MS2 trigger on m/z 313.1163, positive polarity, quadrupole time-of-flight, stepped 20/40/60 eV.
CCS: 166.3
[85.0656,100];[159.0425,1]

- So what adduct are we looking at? [M+H]+
- Possible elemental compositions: C15H15F3N2O2 (+1.5 ppm), C13H12N8O2 (+2.2 ppm), C10H16ClF3N6 (+4.2 ppm), C12H22ClFN2O2S (+5.0 ppm); 51 CHNOPSFCl formulas within 10 ppm
- Molecular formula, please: C15H15F3N2O2
- Report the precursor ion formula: C15H16F3N2O2+
- What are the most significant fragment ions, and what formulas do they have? 85.0656 C5H9O+
- Compound: 5-(2-methyloxolan-2-yl)-3-{[3-(trifluoromethyl)phenyl]methyl}-1,2,4-oxadiazole
- 2D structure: CC1(c2nc(Cc3cccc(C(F)(F)F)c3)no2)CCCO1
